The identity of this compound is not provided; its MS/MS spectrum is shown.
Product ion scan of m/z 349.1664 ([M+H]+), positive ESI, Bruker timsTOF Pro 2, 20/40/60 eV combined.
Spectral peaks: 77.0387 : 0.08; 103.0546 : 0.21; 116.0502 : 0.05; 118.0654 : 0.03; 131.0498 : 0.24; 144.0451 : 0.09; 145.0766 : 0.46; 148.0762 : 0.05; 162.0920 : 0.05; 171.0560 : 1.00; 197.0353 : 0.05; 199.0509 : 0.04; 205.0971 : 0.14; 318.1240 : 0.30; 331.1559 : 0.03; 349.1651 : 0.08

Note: [M+H]+ assumed; M = 349.1664 - 1.0073 = 348.1591 Da.
Formula: C20H20N4O2, +1.4 ppm, RDBE 13 (one of 62 candidates at 10 ppm).
Reading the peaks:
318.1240 C19H16N3O2+, loss of methylamine (CH5N)
171.0560 C10H7N2O+, loss of C10H14N2O
145.0766 C9H9N2+, loss of C11H12N2O2
131.0498 C9H7O+, loss of C11H14N4O
103.0546 C8H7+, loss of C12H14N4O2
Give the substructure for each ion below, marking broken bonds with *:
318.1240 *C(=O)c1cccc(CCNC(=O)c2c[nH]nc2-c2ccccc2)c1
171.0560 *C(=O)c1c[nH]nc1-c1ccccc1
145.0766 *c1c[nH]nc1-c1ccccc1
131.0498 *CCc1cccc(C(*)=O)c1
Note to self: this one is c1cccc(-c2n[nH]cc2C(=O)NCCc2cccc(C(=O)NC)c2)c1, C20H20N4O2.
Exact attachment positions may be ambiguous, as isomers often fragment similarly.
